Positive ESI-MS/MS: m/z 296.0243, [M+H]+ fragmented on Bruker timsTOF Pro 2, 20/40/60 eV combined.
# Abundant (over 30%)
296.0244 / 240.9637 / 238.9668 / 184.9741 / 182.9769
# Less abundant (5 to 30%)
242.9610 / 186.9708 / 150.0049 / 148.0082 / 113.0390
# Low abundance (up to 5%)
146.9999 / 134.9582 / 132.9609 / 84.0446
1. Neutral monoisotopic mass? 295.0167
2. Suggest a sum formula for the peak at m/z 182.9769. C9H5Cl2+
3. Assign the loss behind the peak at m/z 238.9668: C3H7N
4. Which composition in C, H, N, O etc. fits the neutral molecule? C14H11Cl2NO2
5. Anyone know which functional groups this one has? amide, benzene ring, furan, aryl chloride
6. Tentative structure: O=C(c1ccc(-c2cccc(Cl)c2Cl)o1)N1CCC1
